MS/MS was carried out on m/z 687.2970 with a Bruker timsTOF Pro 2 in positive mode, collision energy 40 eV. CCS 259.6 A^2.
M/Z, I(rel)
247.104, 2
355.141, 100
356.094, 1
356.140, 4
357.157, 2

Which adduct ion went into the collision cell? [2M+Na]+. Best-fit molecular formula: C18H21FN2O3.
